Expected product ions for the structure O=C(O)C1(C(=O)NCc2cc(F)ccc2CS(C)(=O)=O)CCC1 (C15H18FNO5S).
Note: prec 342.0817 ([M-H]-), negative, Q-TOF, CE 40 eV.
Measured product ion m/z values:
(63.963,13) = O2S- | (78.986,100) = CH3O2S- |
(98.061,15) = C5H8NO- | (109.046,6) = C7H6F- |
(134.041,32) = C8H5FN- | (163.044,2) |
(163.056,4) | (190.067,6) = C11H9FNO- |
(191.088,6) = C12H12FO- | (218.098,12) = C13H13FNO-
